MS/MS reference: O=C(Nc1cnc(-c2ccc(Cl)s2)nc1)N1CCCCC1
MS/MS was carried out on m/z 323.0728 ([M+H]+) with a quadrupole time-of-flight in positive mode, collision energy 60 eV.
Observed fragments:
{93.0092, 54};{120.9989, 137};{130.0408, 53};{147.0023, 67};{148.0098, 884};{155.9678, 56};{158.0357, 126} <C8H4N3O+>;{159.0436, 435};{174.0127, 58} <C8H4N3S+>;{182.9787, 52};{194.0131, 105};{202.0074, 309} <C9H4N3OS+>;{203.0154, 999};{206.0124, 97};{210.9737, 47};{237.9844, 433} <C9H5ClN3OS+>
CCS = 179.2
